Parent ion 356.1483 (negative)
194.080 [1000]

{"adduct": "[M-H]-", "candidate_formulas": "C18H22F3NO3 (+1.1 ppm), C24H20FNO (+7.5 ppm), C14H29Cl2N3O3 (-8.5 ppm), C17H24FNO6 (-8.9 ppm); 59 CHNOPSFCl formulas within 10 ppm", "formula": "C18H22F3NO3", "fragments": "194.080 C8H11F3NO-", "groups": "carboxylic acid; amide; benzene ring; trifluoromethyl", "smiles": "CC(CNC(=O)C1CCCC(C(F)(F)F)C1)(C(=O)O)c1ccccc1", "instrument": "Bruker timsTOF Pro 2", "collision_energy": "20 eV", "ccs": "182.7"}
